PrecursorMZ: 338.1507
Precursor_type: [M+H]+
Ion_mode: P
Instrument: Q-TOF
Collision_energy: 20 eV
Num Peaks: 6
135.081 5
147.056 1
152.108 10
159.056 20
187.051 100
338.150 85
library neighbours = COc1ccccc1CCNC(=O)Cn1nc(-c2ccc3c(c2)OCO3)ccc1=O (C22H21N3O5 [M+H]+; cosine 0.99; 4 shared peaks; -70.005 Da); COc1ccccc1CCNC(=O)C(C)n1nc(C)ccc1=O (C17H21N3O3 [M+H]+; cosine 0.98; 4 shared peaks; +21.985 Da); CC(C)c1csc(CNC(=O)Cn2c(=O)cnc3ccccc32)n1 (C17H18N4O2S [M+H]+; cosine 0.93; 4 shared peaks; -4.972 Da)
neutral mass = 337.1426
candidate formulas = C12H19N9OS (+0.3 ppm), C13H25Cl2N5O (-0.6 ppm), C19H19N3O3 (+2.3 ppm), C19H19F4N (-5.8 ppm); 49 CHNOPSFCl formulas within 10 ppm
formula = C19H19N3O3
fragments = 187.051 C10H7N2O2+; 159.056 C9H7N2O+; 152.108 C9H14NO+; 135.081 C9H11O+
smiles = COc1ccccc1CCNC(=O)Cn1cnc2ccccc2c1=O
name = N-[2-(2-methoxyphenyl)ethyl]-2-(4-oxo-3,4-dihydroquinazolin-3-yl)acetamide
